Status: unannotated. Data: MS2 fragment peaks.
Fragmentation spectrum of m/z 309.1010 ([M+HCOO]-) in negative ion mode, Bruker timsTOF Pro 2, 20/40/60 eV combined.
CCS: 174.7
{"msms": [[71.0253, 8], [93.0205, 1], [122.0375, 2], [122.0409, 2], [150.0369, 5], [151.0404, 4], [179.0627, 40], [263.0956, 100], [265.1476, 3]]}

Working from [M+HCOO]-: M = 309.1010 - 44.9982 = 264.1028 Da.
Got 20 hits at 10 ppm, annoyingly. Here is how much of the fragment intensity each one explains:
C13H17N2O2P +0.1 ppm, 98%
C7H16F4N4S -1.5 ppm, 97%
C12H13FN4O2 +2.1 ppm, 98%
C7H16N6O3S +8.9 ppm, 98%
Fragments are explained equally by C12H13FN4O2 and C13H17N2O2P; identified formula C12H13FN4O2 (+2.1 ppm, RDBE 8).
Here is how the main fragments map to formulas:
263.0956 C12H12FN4O2-, loss of formic acid from the adduct (CH2O2)
179.0627 C9H8FN2O-, loss of C4H6N2O3
150.0369 C8H5FNO-, loss of C5H9N3O3
71.0253 C2H3N2O-, loss of C11H11FN2O3
Substructures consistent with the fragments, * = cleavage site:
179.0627 *CNC(=O)NCc1ccc(F)cc1
150.0369 *C(=O)NCc1ccc(F)cc1
So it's Cc1noc(CNC(=O)NCc2ccc(F)cc2)n1, which fits C12H13FN4O2.
